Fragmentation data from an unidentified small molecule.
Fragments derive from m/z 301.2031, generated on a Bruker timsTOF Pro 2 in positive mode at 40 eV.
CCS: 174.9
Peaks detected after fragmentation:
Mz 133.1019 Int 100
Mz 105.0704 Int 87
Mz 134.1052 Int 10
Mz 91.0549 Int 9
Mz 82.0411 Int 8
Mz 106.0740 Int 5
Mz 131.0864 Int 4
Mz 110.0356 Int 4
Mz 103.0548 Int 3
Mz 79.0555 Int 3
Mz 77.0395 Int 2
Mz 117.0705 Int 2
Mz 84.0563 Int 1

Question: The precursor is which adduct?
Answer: [M+H]+
Question: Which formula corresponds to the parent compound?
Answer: C17H24N4O
Question: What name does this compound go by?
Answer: N-[2-(4-ethylphenyl)ethyl]-2-[4-(propan-2-yl)-4H-1,2,4-triazol-3-yl]acetamide
Question: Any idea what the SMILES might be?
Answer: CCc1ccc(CCNC(=O)Cc2nncn2C(C)C)cc1
